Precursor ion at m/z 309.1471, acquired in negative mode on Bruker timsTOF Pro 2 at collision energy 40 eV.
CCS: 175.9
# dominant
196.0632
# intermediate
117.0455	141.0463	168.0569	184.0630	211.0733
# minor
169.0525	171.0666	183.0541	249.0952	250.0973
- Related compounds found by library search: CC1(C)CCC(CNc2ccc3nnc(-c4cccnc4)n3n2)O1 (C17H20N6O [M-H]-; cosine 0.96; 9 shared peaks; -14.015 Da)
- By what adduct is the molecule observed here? [M-H]-
- Formula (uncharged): C16H18N6O
- Main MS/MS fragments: 211.0733 C10H7N6-; 196.0632 C10H6N5-; 184.0630 C9H6N5-
- Structure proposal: CC1COC(CNc2ccc3nnc(-c4ccncc4)n3n2)C1
